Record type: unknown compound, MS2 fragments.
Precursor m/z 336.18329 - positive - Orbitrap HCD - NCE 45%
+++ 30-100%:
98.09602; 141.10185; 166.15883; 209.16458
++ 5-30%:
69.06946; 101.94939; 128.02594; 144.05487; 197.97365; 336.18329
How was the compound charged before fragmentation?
[M+H]+
Which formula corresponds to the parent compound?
C18H26ClN3O
Deduced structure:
C1CCC(N2CCC(CNC(=O)Nc3ccccc3Cl)CC2)C1
